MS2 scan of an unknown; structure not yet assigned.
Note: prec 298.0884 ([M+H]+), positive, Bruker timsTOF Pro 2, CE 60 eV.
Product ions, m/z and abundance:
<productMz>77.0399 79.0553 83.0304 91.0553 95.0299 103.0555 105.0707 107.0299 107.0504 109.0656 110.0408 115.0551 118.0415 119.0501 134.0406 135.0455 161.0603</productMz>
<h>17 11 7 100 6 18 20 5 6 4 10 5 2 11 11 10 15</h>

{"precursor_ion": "C17H13FNO3+", "fragments": "110.0408 C6H5FN+, 95.0299 C6H4F+", "formula": "C17H12FNO3", "groups": "amide, benzene ring, aryl fluoride", "smiles": "Cc1ccc2oc(C(=O)Nc3ccc(F)cc3)cc(=O)c2c1"}
